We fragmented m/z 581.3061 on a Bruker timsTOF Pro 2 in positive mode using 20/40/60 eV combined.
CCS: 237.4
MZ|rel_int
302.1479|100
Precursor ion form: [2M+Na]+. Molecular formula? C14H21N3O3. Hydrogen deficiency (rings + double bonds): 6.
